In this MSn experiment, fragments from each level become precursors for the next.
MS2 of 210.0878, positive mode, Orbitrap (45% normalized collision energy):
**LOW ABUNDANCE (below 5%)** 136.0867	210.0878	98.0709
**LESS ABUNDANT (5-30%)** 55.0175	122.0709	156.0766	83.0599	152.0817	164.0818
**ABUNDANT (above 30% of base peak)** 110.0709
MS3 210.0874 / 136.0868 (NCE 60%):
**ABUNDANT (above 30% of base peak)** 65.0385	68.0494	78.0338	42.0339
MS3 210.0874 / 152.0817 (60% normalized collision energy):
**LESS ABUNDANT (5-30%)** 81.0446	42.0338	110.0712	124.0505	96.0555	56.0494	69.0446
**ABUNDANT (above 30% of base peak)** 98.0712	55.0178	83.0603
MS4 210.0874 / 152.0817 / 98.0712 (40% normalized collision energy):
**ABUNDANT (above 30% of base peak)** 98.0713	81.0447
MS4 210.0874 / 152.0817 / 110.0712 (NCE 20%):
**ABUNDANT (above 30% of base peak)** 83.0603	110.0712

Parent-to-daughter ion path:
C9H12N3O3+, minus C2H2O3 gives C7H10N3+
C9H12N3O3+, minus C2H2O2 gives C7H10N3O+, minus C3H2O gives C4H8N3+
C9H12N3O3+, minus C2H2O2 gives C7H10N3O+, minus C2H2O gives C5H8N3+
Adduct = [M+H]+
Formula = C9H11N3O3
Smiles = Cc1cc2n(n1)CCC(=O)N2CC(=O)O
